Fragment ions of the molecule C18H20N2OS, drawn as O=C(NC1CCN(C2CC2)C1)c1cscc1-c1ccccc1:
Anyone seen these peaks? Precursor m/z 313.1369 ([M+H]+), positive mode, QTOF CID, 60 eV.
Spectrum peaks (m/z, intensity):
- mz=115.055 | rel_int=100
- mz=159.027 | rel_int=23
- mz=187.022 | rel_int=13
- mz=110.097 | rel_int=2
- mz=158.019 | rel_int=2
CCS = 175.0
